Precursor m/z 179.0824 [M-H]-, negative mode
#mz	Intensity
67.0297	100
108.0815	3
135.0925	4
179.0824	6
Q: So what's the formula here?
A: C9H12N2O2
Q: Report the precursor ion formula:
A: C9H11N2O2-
Q: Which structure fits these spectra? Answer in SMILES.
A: O=C(O)c1ccnn1C1CCCC1
Q: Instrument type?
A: Orbitrap ID-X
Q: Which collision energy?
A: 20% (normalized)
